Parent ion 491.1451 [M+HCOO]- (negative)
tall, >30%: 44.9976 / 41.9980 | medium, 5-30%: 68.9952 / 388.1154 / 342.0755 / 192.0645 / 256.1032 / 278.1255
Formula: C20H23ClN6O4
Fragments: 278.1255 C12H16N5O3-; 41.9980 CNO-
Groups: amide; tertiary amine; benzene ring; morpholine; imidazole; pyrimidine; aryl chloride
Smiles: C1COCCN1Cc1nc2c(c(=O)n(Cc3ccc(Cl)cc3)c(=O)n2C)n1CC(N)=O
Instrument: Orbitrap ID-X
Collision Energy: NCE 60
